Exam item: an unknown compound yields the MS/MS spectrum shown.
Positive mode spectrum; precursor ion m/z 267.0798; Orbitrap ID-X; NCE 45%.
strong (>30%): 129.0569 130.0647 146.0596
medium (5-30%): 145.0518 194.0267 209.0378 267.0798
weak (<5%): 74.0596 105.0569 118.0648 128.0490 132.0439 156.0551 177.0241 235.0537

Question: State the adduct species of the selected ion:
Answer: [M+H]+
Question: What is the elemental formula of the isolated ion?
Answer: C12H15N2O3S+
Question: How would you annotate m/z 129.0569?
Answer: C9H7N+
Question: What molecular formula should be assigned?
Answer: C12H14N2O3S
Question: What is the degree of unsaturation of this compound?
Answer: 7
Question: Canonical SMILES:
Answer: COCCNS(=O)(=O)c1cccc2cnccc12
Question: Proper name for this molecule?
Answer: N-(2-methoxyethyl)isoquinoline-5-sulfonamide
